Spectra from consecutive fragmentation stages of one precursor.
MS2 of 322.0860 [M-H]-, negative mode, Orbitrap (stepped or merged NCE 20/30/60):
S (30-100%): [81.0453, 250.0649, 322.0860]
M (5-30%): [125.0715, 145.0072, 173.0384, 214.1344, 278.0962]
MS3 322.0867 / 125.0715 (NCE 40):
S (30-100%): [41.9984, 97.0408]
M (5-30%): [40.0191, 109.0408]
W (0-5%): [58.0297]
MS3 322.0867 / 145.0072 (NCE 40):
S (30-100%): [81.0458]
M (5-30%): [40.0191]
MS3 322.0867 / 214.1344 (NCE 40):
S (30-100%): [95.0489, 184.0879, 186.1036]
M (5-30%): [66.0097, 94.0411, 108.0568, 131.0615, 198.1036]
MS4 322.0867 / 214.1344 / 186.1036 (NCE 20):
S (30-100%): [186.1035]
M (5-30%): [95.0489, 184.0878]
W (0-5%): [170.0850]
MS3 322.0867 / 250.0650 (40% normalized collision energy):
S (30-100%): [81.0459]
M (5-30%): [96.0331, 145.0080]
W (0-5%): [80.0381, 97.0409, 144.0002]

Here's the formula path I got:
C14H16N3O4S-, minus C10H11NO2 gives C4H5N2O2S-
C14H16N3O4S-, minus C3H4O2 gives C11H12N3O2S-
Question: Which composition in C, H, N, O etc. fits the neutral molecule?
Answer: C14H17N3O4S
Question: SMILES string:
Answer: CCn1cc(S(=O)(=O)NCc2ccc(C(=O)O)cc2)nc1C
